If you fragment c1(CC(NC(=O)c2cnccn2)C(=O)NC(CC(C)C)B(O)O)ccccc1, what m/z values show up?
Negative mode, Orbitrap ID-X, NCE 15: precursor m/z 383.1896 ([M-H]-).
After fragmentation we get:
strong (>30%): 365.1775
medium (5-30%): 322.1229 383.1884
